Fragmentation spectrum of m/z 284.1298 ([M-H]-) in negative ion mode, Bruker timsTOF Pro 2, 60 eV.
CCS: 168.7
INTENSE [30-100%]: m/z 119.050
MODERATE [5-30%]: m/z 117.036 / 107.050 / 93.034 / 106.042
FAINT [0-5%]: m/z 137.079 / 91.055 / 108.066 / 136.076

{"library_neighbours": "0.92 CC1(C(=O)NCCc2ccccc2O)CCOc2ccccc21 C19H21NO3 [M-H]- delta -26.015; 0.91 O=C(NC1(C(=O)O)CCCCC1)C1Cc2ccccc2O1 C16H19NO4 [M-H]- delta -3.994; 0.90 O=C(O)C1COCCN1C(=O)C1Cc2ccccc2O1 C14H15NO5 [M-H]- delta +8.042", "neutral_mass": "285.1365", "candidate_formulas": "C10H19N7OS (-0.4 ppm), C17H19NO3 (+2.0 ppm), C7H17F2N7O3 (+3.4 ppm), C11H20N5O2P (+5.7 ppm), C9H24ClN5OS (-6.8 ppm); 24 CHNOPSFCl formulas within 10 ppm", "formula": "C17H19NO3", "precursor_ion": "C17H18NO3-", "fragments": "119.050 C8H7O-; 117.036 C8H5O-; 107.050 C7H7O-; 106.042 C7H6O-; 93.034 C6H5O-", "smiles": "N(CCc1ccccc1O)C(=O)C(OC)c1ccccc1"}
